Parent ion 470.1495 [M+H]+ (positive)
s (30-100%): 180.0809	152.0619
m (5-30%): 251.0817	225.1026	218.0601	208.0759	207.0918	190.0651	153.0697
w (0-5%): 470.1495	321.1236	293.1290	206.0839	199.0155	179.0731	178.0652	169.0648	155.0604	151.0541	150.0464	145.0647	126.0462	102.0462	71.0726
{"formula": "C22H20F5N3O3", "fragments": "190.0651 C14H8N+, 180.0809 C13H10N+, 153.0697 C12H9+", "class": "Benzazepines / Dibenzazepines", "smiles": "CC(C)(C(=O)NCC(F)(F)C(F)(F)F)C(=O)NC1C(=O)Nc2ccccc2-c2ccccc21", "instrument": "Orbitrap ID-X, MSn scans merged into one pseudo-MS2", "collision_energy": "NCE 20/30/40/60 merged"}
